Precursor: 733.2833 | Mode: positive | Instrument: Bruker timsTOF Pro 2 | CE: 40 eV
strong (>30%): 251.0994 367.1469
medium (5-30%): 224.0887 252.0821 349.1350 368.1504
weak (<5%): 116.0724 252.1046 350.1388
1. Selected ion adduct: [2M+H]+
2. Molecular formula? C18H20F2N2O4
3. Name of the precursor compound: 1-({[1-(2,4-difluorobenzoyl)piperidin-4-yl]formamido}methyl)cyclopropane-1-carboxylic acid
4. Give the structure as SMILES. O=C(NCC1(C(=O)O)CC1)C1CCN(C(=O)c2ccc(F)cc2F)CC1
